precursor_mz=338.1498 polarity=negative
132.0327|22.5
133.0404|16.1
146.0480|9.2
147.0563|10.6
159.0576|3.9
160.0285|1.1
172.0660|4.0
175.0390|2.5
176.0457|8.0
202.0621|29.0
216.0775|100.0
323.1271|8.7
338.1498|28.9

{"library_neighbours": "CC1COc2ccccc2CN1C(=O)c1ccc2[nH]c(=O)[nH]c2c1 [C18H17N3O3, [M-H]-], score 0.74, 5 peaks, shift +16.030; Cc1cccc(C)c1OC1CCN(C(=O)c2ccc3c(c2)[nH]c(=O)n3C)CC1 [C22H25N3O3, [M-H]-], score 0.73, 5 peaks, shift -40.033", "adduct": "[M-H]-", "candidate_formulas": "C16H25ClF3NO (-1.8 ppm), C9H19F2N9O3 (-2.4 ppm), C19H21N3O3 (-3.6 ppm), C16H31Cl2NS (+4.9 ppm); 42 CHNOPSFCl formulas within 10 ppm", "formula": "C19H21N3O3", "fragments": "323.1271 C18H17N3O3-; 216.0775 C11H10N3O2-; 202.0621 C10H8N3O2-; 133.0404 C7H5N2O-; 132.0327 C7H4N2O-", "smiles": "CC(CCc1ccc(OC)cc1)NC(=O)c1ccc2[nH]c(=O)[nH]c2c1", "name": "N-[4-(4-methoxyphenyl)butan-2-yl]-2-oxo-2,3-dihydro-1H-1,3-benzodiazole-5-carboxamide", "instrument": "Bruker timsTOF Pro 2", "collision_energy": "40 eV", "ccs": "193.4"}
